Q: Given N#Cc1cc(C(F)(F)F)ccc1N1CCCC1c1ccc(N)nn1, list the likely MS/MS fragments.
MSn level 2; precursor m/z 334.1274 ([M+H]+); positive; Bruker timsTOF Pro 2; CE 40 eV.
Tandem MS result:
96.056:284 110.072:92 119.061:150 122.072:221 131.061:113 133.064:387 134.072:561 135.079:545 136.087:842 146.072:430 148.087:999 197.033:155 199.048:996 222.053:252 225.064:235 239.079:511
Collision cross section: 174.9
